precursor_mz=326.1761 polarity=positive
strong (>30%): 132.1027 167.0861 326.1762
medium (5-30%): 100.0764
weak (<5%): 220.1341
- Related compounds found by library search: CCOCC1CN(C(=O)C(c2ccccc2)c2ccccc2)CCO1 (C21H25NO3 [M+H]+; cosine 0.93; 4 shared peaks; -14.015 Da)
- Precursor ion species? [M+H]+
- Write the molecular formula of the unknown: C20H23NO3
- Main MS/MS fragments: 167.0861 C13H11+; 132.1027 C6H14NO2+; 100.0764 C5H10NO+
- Index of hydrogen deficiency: 10
- Molecular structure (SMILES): COC1CN(C(=O)C(c2ccccc2)c2ccccc2)CC1OC
- Can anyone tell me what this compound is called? 1-[(3R,4S)-3,4-dimethoxypyrrolidin-1-yl]-2,2-diphenylethan-1-one
- MS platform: Bruker timsTOF Pro 2
- CE: 20 eV
- CCS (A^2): 177.0
